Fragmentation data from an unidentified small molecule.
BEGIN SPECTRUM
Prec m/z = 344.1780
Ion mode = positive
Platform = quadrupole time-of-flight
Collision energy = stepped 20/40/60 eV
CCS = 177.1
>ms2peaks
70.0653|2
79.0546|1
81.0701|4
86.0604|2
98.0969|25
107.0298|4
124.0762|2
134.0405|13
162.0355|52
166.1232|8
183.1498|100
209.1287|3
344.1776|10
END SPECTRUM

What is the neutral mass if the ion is [M+H]+? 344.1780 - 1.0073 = 343.1707 Da.
Accurate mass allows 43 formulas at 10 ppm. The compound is C19H22FN3O2 (+3.3 ppm, 10 rings plus double bonds).
Identify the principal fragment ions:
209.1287 C11H17N2O2+, loss of C8H6FN
183.1498 C10H19N2O+, loss of C9H4FNO
162.0355 C9H5FNO+, loss of C10H18N2O
134.0405 C8H5FN+, loss of C11H18N2O2
98.0969 C6H12N+, loss of C13H11FN2O2
81.0701 C6H9+, loss of C13H14FN3O2
Annotation: O=C(c1c[nH]c2cccc(F)c12)N1CCCC(N2CCCC2=O)CC1, C19H22FN3O2
